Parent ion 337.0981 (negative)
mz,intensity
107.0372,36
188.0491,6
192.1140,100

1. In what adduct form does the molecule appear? [M-H]-
2. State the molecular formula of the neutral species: C14H18N4O4S
3. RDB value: 8
4. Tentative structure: O=S(=O)(Cc1ccon1)N1CCN(Cc2ncccc2O)CC1
5. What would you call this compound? 2-({4-[(1,2-oxazol-3-yl)methanesulfonyl]piperazin-1-yl}methyl)pyridin-3-ol
6. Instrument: Bruker timsTOF Pro 2
7. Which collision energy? 40 eV
8. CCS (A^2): 168.7
